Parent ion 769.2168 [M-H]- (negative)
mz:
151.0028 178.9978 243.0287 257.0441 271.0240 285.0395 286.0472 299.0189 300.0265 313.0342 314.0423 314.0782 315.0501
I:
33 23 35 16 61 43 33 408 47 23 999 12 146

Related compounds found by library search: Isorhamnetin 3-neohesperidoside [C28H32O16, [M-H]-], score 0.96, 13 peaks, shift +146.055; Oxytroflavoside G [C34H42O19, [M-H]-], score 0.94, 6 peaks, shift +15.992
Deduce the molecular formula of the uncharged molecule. C34H42O20
Which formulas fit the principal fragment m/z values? 315.0501 C16H11O7-, 314.0423 C16H10O7-, 300.0265 C15H8O7-, 299.0189 C15H7O7-, 271.0240 C14H7O6-
How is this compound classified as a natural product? Shikimates and Phenylpropanoids / Flavonoids / Flavonols
What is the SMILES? COc1cc(-c2oc3cc(O)cc(O)c3c(=O)c2OC2OC(COC3OC(C)C(O)C(O)C3O)C(O)C(O)C2OC2OC(C)C(O)C(O)C2O)ccc1O
Molecule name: Typhaneoside
Found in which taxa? Calendula officinalis
Which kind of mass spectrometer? Orbitrap ID-X
CE: NCE 45%
